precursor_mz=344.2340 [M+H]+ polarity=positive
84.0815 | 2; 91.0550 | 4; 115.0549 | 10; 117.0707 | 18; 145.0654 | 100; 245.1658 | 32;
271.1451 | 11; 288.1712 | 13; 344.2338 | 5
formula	C20H29N3O2
precursor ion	C20H30N3O2+
fragments	288.1712 C16H22N3O2+, 271.1451 C16H19N2O2+, 245.1658 C15H21N2O+, 145.0654 C10H9O+, 117.0707 C9H9+
diagnostic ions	91.0550 = benzyl/tropylium
rdbe	8
groups	amide; urea; benzene ring; piperidine
name	N-tert-butyl-4-(2,3-dihydro-1H-indene-5-amido)piperidine-1-carboxamide
smiles	CC(C)(C)NC(=O)N1CCC(NC(=O)c2ccc3c(c2)CCC3)CC1
instrument	Bruker timsTOF Pro 2
collision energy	stepped 20/40/60 eV
ccs	190.9
